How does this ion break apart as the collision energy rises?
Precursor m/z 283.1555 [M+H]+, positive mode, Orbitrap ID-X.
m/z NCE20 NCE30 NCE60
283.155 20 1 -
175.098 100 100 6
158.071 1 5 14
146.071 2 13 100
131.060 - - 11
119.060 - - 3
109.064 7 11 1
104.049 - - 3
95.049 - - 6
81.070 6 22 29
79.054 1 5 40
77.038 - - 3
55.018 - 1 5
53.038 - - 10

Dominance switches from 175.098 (C9H11N4+) to 146.071 (C8H8N3+) across the collision energy range.
FRAGMENTS	175.098 C9H11N4+, 158.071 C9H8N3+, 146.071 C8H8N3+, 109.064 C7H9O+, 81.070 C6H9+, 79.054 C6H7+
FORMULA	C16H18N4O
SMILES	O=C(NCc1nncn1-c1ccccc1)C1CC12CCC2
